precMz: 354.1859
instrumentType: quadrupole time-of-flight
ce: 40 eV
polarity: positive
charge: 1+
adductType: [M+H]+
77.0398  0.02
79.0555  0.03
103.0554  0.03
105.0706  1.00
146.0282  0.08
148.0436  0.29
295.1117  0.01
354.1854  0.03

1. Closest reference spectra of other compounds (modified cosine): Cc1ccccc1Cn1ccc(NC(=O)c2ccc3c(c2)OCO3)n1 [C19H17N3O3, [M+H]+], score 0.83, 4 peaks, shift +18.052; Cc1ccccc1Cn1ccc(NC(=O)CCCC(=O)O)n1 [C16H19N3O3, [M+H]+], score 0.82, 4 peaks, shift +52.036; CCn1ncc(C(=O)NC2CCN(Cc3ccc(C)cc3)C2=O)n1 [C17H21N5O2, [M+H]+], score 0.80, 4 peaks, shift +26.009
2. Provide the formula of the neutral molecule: C17H27N3O3S
3. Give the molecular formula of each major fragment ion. 148.0436 C5H10NO2S+, 146.0282 C5H8NO2S+, 105.0706 C8H9+
4. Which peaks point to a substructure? 77.0398 = phenyl
5. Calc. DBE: 6
6. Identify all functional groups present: amide; sulfone; tertiary amine; benzene ring
7. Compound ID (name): 2-(1,1-dioxo-1lambda6-thiomorpholin-4-yl)-N-[(3-{[ethyl(methyl)amino]methyl}phenyl)methyl]acetamide
8. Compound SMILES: CCN(C)Cc1cccc(CNC(=O)CN2CCS(=O)(=O)CC2)c1
